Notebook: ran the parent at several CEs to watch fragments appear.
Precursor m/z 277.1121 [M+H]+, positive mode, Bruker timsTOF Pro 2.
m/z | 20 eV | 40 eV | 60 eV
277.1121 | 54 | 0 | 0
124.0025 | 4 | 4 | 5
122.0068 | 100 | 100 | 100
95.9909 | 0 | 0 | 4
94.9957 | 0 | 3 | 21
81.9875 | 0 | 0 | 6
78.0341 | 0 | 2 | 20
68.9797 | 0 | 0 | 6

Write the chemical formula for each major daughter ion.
122.0068 C6H4NS+, 94.9957 C5H3S+
Which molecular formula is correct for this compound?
C13H16N4OS
Which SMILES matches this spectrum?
CC(C)(C)Cc1nnc(NCc2cc(C#N)cs2)o1
Proper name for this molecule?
5-({[5-(2,2-dimethylpropyl)-1,3,4-oxadiazol-2-yl]amino}methyl)thiophene-3-carbonitrile
